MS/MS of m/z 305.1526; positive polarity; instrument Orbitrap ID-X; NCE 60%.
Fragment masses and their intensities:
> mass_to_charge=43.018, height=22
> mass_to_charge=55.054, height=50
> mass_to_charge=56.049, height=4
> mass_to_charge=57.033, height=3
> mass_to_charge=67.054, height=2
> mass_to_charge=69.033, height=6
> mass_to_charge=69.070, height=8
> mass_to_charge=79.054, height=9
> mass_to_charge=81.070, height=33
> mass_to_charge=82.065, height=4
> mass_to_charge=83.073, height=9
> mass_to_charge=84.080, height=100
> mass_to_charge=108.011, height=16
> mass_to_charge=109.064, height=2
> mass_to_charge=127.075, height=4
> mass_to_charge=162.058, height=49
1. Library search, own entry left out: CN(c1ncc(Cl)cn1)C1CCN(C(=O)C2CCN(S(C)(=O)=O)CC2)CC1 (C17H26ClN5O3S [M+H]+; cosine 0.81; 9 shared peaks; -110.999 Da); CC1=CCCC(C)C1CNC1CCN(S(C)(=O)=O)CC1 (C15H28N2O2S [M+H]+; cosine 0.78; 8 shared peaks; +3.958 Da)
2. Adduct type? [M+H]+
3. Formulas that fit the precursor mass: C16H21ClN4 (-0.5 ppm), C16H20F4O (+1.0 ppm), C13H24N2O4S (-1.2 ppm), C11H18F2N6O2 (-2.0 ppm), C12H22FN4O2P (-3.7 ppm); 14 CHNOPSFCl formulas within 5 ppm
4. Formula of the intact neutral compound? C13H24N2O4S
5. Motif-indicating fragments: 84.080 = tetrahydropyridinium (piperidine type)
6. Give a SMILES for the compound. CC1CC(C(=O)NC2CCCN(S(C)(=O)=O)C2)CCO1
7. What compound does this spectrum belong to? N-(1-methanesulfonylpiperidin-3-yl)-2-methyloxane-4-carboxamide
